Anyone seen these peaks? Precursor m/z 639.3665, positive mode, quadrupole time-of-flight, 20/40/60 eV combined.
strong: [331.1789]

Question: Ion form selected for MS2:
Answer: [2M+Na]+
Question: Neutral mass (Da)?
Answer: 308.1900
Question: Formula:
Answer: C17H25FN2O2
